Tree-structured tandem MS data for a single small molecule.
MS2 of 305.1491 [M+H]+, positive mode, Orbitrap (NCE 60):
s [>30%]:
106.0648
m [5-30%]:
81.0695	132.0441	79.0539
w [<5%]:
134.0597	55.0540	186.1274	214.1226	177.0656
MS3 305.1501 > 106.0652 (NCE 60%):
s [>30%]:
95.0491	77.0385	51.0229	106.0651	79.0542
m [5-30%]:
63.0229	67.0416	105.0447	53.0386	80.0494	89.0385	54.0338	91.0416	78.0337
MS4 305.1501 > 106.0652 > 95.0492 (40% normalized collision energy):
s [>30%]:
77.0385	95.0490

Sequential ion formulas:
C16H21N2O4+ -(C9H13NO4)-> C7H8N+
Suggest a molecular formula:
C16H20N2O4
SMILES:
NC(=O)Cc1ccc(NC(=O)C2CCCC(C(=O)O)C2)cc1
